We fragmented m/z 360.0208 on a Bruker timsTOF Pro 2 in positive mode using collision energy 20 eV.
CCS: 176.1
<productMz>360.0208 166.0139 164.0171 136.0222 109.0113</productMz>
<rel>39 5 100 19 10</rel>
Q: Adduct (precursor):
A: [M+H]+
Q: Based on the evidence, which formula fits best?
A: C16H10ClN3O3S
Q: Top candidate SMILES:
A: O=c1onc(-c2ccccc2Cl)n1Cc1coc(-c2cccs2)n1
